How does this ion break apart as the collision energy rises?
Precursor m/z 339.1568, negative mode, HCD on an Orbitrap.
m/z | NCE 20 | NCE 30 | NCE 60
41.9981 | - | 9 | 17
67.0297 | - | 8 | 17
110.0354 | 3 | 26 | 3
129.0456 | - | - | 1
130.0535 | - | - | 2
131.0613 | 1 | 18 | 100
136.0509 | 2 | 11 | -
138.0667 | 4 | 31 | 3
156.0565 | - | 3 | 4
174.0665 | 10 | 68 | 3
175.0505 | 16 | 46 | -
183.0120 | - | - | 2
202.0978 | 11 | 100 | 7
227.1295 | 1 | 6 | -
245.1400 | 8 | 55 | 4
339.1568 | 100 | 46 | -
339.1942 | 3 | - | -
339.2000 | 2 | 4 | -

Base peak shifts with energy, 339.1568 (C17H19N6O2-) first, then 131.0613 (C8H7N2-) at the top of the ramp.
ADDUCT	[M-H]-
FRAGMENTS	245.1400 C13H17N4O-; 202.0978 C11H12N3O-; 174.0665 C9H8N3O-; 138.0667 C6H8N3O-; 136.0509 C6H6N3O-; 131.0613 C8H7N2-; 110.0354 C4H4N3O-; 67.0297 C3H3N2-
FORMULA	C17H20N6O2
SMILES	CCN(CCNC(=O)c1ccn[nH]1)C(=O)c1cc(C)cc2cn[nH]c12
